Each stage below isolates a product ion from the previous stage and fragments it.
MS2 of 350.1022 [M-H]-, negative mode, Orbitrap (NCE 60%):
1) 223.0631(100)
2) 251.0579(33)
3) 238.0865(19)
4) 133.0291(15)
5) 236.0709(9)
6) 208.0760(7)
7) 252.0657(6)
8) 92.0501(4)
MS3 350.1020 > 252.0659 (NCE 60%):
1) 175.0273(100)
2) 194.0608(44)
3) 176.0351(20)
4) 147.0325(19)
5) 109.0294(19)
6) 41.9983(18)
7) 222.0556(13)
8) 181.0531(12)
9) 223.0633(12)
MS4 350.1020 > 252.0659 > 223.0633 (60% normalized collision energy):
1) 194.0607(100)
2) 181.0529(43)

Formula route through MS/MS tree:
C20H16NO5- -(C5H6O2)-> C15H10NO3- -(CHO)-> C14H9NO2-
{"formula": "C20H17NO5", "smiles": "C#CCOc1ccc(C=CC(=O)Nc2ccccc2C(=O)O)cc1OC"}
